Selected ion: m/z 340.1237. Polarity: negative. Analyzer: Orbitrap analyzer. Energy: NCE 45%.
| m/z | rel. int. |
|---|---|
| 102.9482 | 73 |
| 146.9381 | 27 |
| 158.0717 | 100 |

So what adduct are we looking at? [M-H]-. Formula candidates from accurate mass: C17H19N5OS (-0.2 ppm), C13H22ClF2N3O3 (-2.3 ppm), C18H20N3O2P (+4.9 ppm); 27 CHNOPSFCl formulas within 5 ppm. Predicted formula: C17H19N5OS.
